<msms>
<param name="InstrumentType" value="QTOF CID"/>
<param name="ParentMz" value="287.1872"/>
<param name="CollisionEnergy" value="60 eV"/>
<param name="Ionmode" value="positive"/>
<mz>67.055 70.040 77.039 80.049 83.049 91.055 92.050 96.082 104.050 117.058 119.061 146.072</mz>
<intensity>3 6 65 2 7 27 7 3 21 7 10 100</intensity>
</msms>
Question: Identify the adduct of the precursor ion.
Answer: [M+H]+
Question: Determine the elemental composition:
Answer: C16H22N4O
Question: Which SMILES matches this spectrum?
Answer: CCOC1CC(CNCc2nncn2-c2ccccc2)C1
Question: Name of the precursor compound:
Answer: [(3-ethoxycyclobutyl)methyl][(4-phenyl-4H-1,2,4-triazol-3-yl)methyl]amine
